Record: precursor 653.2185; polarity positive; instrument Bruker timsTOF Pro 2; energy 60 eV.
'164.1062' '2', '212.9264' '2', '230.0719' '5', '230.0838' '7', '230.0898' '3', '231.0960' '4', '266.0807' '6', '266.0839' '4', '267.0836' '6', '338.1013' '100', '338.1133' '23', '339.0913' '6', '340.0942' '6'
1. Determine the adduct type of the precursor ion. [2M+Na]+
2. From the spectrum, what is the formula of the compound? C14H21NO5S
3. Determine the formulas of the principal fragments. 266.0839 C13H16NO3S+; 230.0838 C10H16NO3S+
4. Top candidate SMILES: c1(C)cc(S(=O)(=O)N(CC)C(C)C(=O)O)cc(C)c1OC
